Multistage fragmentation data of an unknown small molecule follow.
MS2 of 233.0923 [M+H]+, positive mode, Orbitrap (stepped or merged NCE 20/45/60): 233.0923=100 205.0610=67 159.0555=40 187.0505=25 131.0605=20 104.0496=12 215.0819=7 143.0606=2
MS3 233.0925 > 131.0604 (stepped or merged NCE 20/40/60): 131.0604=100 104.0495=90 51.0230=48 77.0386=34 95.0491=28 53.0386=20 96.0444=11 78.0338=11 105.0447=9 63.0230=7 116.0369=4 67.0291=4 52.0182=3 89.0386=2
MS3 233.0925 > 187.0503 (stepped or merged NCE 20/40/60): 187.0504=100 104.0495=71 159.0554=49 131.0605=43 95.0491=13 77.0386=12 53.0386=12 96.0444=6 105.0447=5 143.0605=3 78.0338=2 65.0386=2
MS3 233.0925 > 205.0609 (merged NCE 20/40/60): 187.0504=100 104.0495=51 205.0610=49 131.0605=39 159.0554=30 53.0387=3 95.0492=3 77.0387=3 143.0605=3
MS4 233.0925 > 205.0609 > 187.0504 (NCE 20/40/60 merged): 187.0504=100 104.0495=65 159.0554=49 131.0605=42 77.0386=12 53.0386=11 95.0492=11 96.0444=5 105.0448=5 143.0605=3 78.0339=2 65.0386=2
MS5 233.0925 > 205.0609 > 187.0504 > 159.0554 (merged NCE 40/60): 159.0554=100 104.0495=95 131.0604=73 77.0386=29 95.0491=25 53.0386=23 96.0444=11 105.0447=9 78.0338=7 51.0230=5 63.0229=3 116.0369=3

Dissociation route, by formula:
C12H13N2O3+ -(C4H6O3)-> C8H7N2+
C12H13N2O3+ -(C2H6O)-> C10H7N2O2+
C12H13N2O3+ -(C2H4)-> C10H9N2O3+ -(H2O)-> C10H7N2O2+ -(CO)-> C9H7N2O+
Which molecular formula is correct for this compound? C12H12N2O3. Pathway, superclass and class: Alkaloids; Nicotinic acid alkaloids. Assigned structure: CCn1cc(C(=O)O)c(=O)c2ccc(C)nc21. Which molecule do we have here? nalidixic acid. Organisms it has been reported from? Phaseolus vulgaris.
